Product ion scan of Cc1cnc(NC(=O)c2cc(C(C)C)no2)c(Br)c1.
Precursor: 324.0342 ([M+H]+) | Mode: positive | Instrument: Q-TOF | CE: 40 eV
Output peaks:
{169.9601, 1.00} <C6H5BrN+>
{236.9661, 0.67}
{212.9659, 0.57} <C7H6BrN2O+>
{186.9869, 0.33} <C6H8BrN2+>
{68.0136, 0.12} <C3H2NO+>
{198.9866, 0.08}
